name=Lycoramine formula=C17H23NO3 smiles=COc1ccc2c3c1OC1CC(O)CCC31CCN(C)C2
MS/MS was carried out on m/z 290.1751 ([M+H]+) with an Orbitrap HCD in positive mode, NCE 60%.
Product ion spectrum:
M/Z = 44.049 135.080 145.065 155.085 158.072 159.080 172.088 173.096 183.081 187.112 189.091 215.107
Height = 52.9 8.7 14.2 15.8 10.0 14.4 39.0 14.1 8.6 25.2 100.0 52.1
label = [C2H6N+] [C9H11O+] [C10H9O+] [C12H11+] [C11H10O+] [C11H11O+] [C12H12O+] [C12H13O+] [C13H11O+] [C13H15O+] [C12H13O2+] [C14H15O2+]
